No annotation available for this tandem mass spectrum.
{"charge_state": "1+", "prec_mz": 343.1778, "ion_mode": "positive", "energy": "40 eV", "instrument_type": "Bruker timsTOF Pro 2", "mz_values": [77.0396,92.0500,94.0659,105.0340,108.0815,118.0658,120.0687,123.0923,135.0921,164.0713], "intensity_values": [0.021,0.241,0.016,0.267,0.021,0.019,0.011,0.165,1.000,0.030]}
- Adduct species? [M+H]+
- Identify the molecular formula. C18H22N4O3
- Which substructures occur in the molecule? amide; alcohol; aniline nitrogen; benzene ring; pyridine
- Deduced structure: CN(C)c1ncccc1CNC(=O)C(CO)NC(=O)c1ccccc1
